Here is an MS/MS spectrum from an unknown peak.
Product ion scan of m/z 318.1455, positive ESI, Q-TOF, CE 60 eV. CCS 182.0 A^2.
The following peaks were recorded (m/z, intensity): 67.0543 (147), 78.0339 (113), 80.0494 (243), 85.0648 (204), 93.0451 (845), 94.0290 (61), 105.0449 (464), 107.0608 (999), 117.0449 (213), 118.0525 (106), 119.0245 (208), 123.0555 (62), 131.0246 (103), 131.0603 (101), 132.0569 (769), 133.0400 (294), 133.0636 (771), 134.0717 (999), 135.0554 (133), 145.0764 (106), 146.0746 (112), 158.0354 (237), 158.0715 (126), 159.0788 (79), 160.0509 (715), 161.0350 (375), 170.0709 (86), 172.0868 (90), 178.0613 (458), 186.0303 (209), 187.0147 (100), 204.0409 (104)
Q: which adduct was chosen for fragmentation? [M+H]+. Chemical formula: C16H19N3O4. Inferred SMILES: CCOC(=O)c1cnn2ccc(NC(=O)C3CCCCO3)cc12. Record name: ethyl 5-(oxane-2-amido)pyrazolo[1,5-a]pyridine-3-carboxylate.
